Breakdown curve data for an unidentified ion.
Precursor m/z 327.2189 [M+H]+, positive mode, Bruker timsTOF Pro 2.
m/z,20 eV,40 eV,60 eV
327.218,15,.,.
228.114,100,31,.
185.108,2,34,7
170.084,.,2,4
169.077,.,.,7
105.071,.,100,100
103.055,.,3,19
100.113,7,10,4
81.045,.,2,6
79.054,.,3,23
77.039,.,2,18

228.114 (C13H14N3O+) rules the low-energy spectrum, and 105.071 (C8H9+) rules the high-energy one.
Major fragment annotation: 228.114 C13H14N3O+, 185.108 C12H13N2+, 105.071 C8H9+, 103.055 C8H7+, 79.054 C6H7+, 77.039 C6H5+. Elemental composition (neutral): C19H26N4O. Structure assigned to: N-{[1-(2-phenylethyl)-1H-imidazol-2-yl]methyl}azepane-1-carboxamide. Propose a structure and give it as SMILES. O=C(NCc1nccn1CCc1ccccc1)N1CCCCCC1.
